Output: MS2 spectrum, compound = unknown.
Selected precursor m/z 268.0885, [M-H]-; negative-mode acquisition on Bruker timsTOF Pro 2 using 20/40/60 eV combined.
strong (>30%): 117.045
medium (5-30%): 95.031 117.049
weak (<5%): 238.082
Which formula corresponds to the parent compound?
C15H12FN3O
Proposed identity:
N-(4-fluorophenyl)-N-methyl-1H-indazole-7-carboxamide
Translate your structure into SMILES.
CN(C(=O)c1cccc2cn[nH]c12)c1ccc(F)cc1
